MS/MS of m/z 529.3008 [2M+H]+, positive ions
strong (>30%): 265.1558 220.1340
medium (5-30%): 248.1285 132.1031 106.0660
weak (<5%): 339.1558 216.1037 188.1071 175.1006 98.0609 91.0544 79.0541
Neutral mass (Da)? 264.1474. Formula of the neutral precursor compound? C14H20N2O3. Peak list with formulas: 265.1558 C14H21N2O3+; 248.1285 C14H18NO3+; 220.1340 C13H18NO2+; 132.1031 C6H14NO2+; 106.0660 C7H8N+. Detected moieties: amide, methoxy, primary amine, benzene ring, morpholine. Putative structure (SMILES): C1C(COC)OCCN1C(=O)C(N)c1ccccc1. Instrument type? Bruker timsTOF Pro 2. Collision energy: stepped 20/40/60 eV. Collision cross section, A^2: 227.2.
